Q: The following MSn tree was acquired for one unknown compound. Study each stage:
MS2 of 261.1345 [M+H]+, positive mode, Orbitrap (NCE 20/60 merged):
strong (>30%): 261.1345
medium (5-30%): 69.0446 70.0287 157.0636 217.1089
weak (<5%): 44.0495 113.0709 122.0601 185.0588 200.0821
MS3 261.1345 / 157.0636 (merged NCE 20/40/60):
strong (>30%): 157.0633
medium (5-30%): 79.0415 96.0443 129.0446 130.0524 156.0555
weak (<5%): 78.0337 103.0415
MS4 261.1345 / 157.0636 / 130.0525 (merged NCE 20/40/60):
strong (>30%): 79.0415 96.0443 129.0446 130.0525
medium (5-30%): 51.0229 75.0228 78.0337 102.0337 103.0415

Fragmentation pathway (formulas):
C13H17N4O2+, minus C4H10NO2 gives C9H7N3+, minus CHN gives C8H6N2+
1. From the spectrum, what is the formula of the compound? C13H16N4O2
2. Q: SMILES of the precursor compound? COc1ccc(Nc2nccc(NCCO)n2)cc1
3. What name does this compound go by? Cardiogenol C
